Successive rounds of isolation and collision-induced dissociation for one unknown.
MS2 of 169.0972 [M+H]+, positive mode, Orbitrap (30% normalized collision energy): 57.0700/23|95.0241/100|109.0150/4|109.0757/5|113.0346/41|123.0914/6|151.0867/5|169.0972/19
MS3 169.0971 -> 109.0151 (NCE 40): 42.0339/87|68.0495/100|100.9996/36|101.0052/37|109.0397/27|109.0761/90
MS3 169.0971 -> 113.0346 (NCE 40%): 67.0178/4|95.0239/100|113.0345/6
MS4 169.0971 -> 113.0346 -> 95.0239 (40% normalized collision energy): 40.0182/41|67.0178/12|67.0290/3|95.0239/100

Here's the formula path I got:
C8H13N2O2+ -(C3H10N)-> C5H3NO2+
C8H13N2O2+ -(C4H8)-> C4H5N2O2+ -(H2O)-> C4H3N2O+
{"formula": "C8H12N2O2", "smiles": "CCC(C)n1ccc(C(=O)O)n1"}
